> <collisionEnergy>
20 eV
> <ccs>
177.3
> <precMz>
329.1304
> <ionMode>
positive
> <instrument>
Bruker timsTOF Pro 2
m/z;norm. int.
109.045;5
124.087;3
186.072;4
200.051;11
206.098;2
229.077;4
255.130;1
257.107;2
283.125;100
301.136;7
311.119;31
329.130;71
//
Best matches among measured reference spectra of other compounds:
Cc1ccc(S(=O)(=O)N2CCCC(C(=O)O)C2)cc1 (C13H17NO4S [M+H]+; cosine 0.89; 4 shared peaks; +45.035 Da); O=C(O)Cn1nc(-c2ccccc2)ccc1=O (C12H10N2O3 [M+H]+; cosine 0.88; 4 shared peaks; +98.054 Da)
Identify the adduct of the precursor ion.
[M+H]+
Formula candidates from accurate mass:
C18H17FN2O3 (+2.4 ppm), C16H19F3N2S (+3.1 ppm), C12H26Cl2N4S (-7.3 ppm); 62 CHNOPSFCl formulas within 10 ppm
What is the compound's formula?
C18H17FN2O3
What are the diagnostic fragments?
109.045 = fluorobenzyl
Name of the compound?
4-[(cyclopropylmethyl)[(4-fluorophenyl)methyl]carbamoyl]pyridine-2-carboxylic acid
Report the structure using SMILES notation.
O=C(O)c1cc(C(=O)N(Cc2ccc(F)cc2)CC2CC2)ccn1
